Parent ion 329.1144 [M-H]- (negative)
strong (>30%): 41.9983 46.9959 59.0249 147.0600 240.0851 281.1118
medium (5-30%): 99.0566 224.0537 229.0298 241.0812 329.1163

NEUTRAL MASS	330.1214
FORMULA	C15H20F2N2O2S
PRECURSOR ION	C15H19F2N2O2S-
FRAGMENTS	281.1118 C14H18FN2OS-; 147.0600 C5H11N2OS-; 99.0566 C4H7N2O-; 59.0249 CH3N2O-; 46.9959 CH3S-; 41.9983 CNO-
DIAGNOSTIC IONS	41.9983 = cyanate
SMILES	CSCC(C)NC(=O)NC1CCOC1c1ccc(F)c(F)c1
INSTRUMENT	Orbitrap ID-X
COLLISION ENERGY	20% (normalized)
